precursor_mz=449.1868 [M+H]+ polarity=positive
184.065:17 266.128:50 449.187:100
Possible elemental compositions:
C22H24N8OS (+0.3 ppm), C26H28ClF3O (+3.2 ppm), C17H24F4N8S (+3.2 ppm), C23H25N6O2P (+4.2 ppm), C24H24F4N2O2 (+4.8 ppm); 108 CHNOPSFCl formulas within 5 ppm
Which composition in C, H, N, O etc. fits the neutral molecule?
C22H24N8OS
What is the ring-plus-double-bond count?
15
Canonical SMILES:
c1cccc(O)c1CCc1nnc(SCc2nc(N)nc(N(C)C)n2)n1-c1ccccc1
Instrument:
Orbitrap ID-X
Which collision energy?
NCE 20%
